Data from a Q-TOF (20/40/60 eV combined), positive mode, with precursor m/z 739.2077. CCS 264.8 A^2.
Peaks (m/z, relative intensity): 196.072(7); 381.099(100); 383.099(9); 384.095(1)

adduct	[2M+Na]+
neutral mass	358.1100
formula	C17H18N4O3S
rdbe	11
smiles	CCOc1ccc(S(=O)(=O)Nc2ccn(Cc3ccccn3)n2)cc1
